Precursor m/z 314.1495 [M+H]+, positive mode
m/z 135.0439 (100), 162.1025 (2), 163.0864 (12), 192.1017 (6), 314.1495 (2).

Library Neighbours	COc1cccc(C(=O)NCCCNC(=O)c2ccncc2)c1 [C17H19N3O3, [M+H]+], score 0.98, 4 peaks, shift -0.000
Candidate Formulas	C17H19N3O3 (-1.3 ppm), C12H20ClN7O (+1.4 ppm), C11H20N7O2P (+2.0 ppm), C17H22ClF2N (+4.3 ppm), C11H25Cl2N5O (-4.4 ppm); 18 CHNOPSFCl formulas within 5 ppm
Formula	C17H19N3O3
Fragments	192.1017 C11H14NO2+; 163.0864 C9H11N2O+; 135.0439 C8H7O2+
Diagnostic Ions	135.0439 = methylenedioxybenzyl or methoxybenzoyl
Rdbe	10
Name	N-[3-(o-anisoylamino)propyl]picolinamide
Smiles	COc1ccccc1C(=O)NCCCNC(=O)c1ccccn1
Instrument	Orbitrap ID-X
Collision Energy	NCE 30
